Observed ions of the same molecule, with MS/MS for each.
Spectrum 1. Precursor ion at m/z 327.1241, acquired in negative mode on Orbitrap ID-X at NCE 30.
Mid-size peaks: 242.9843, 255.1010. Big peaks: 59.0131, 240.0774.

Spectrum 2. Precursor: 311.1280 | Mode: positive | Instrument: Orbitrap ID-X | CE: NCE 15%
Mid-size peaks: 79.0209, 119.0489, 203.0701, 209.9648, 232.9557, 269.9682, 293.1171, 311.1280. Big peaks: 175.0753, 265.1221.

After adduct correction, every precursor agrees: 328.1314 from 327.1241 as [M-H]-; 328.1313 from 311.1280 as [M+H-H2O]+.
Formula	C19H20O5
Fragments	from the [M+H-H2O]+ precursor, 293.1171 C19H17O3+, 265.1221 C18H17O2+, 203.0701 C12H11O3+, 175.0753 C11H11O2+, 119.0489 C8H7O+
Smiles	COc1ccccc1C(=O)C(CCC(=O)O)c1ccccc1OC
